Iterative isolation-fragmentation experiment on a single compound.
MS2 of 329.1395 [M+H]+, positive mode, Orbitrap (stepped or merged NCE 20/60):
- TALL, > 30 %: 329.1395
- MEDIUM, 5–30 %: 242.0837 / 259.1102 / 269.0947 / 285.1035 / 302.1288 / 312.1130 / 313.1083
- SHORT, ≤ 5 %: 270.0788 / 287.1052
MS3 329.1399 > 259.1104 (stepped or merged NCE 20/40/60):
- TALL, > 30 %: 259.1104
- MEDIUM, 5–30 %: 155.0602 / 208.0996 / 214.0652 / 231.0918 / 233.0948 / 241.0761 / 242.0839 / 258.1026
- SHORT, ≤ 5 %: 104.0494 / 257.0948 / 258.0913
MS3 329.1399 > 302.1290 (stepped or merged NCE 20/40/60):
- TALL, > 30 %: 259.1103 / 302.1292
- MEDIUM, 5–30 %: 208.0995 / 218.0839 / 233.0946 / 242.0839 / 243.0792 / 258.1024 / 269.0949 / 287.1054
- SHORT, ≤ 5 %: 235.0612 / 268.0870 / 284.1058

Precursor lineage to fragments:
C20H17N4O+ -(CHN)-> C19H16N3O+
FORMULA: C20H16N4O
SMILES: COc1cccc(-c2cc(-c3ccccc3)nc3ncnc(N)c23)c1
